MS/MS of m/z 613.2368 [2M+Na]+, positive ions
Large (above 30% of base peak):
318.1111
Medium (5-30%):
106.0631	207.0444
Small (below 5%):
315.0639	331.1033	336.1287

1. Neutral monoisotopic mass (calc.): 295.1220
2. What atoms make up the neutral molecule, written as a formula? C15H18FNO4
3. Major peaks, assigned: 318.1111 C15H18FNNaO4+, 106.0631 C5H9NNa+
4. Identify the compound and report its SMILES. COc1ccc(CC(=O)N2CCCCC2C(=O)O)cc1F
5. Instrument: Bruker timsTOF Pro 2
6. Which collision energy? 40 eV
7. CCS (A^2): 285.3
